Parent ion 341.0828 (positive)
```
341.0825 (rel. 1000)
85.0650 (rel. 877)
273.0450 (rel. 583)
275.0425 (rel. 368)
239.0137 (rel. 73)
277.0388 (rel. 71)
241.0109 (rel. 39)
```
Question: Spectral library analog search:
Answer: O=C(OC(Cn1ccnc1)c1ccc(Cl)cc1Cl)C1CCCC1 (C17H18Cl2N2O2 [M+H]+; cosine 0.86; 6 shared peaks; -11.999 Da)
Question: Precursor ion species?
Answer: [M+H]+
Question: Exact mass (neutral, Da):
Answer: 340.0745
Question: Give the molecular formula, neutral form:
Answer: C16H18Cl2N2O2
Question: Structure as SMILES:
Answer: c1cc(C(Cn2ccnc2)OC(=O)CC(C)C)c(Cl)cc1Cl
Question: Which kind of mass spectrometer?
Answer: Bruker timsTOF Pro 2
Question: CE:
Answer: 20 eV
Question: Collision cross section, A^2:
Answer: 182.0
